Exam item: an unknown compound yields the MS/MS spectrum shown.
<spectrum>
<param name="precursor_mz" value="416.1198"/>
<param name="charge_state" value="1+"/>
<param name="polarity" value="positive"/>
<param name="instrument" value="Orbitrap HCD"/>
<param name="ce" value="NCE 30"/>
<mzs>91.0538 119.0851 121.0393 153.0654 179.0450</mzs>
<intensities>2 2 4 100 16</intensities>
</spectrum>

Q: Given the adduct [M+H]+, what is the neutral mass? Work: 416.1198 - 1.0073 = 415.1125 Da.
formula_candidates=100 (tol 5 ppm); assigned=C21H16F3N3O3; error=-4.5 ppm; rdbe=14
What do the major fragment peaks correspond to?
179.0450 C8H7N2O3+, loss of C13H10F3N
153.0654 C7H9N2O2+, loss of C14H8F3NO
121.0393 C6H5N2O+, loss of C15H12F3NO2
Which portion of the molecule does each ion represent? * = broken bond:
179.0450 *C(=O)NC(=O)c1cnccc1OC
153.0654 *NC(=O)c1cnccc1OC
121.0393 *NC(=O)c1cnccc1*
Identification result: S1P1 Agonist III (C21H16F3N3O3) with SMILES N(C(=O)NC(=O)c1cnccc1OC)c1ccc(-c2ccccc2)c(C(F)(F)F)c1.
